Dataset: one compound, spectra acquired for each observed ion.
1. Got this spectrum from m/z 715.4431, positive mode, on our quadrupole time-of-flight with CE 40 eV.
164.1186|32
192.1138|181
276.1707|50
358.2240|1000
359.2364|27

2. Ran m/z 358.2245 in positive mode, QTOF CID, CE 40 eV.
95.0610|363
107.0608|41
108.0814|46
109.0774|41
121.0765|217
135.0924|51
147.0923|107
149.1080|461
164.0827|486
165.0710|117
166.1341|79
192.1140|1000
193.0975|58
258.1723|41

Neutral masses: 357.2179 from 715.4431 as [2M+H]+, 357.2172 from 358.2245 as [M+H]+.
formula: C19H27N5O2
fragments: from the [M+H]+ precursor, 192.1140 C10H14N3O+; 164.0827 C8H10N3O+; 149.1080 C9H13N2+; 121.0765 C7H9N2+; 95.0610 C5H7N2+
smiles: Cn1cc(C2OCCCC2C(=O)N2CCC(c3ccnn3C)CC2)cn1
name: 1-[(2R,3R)-2-(1-methyl-1H-pyrazol-4-yl)oxane-3-carbonyl]-4-(1-methyl-1H-pyrazol-5-yl)piperidine
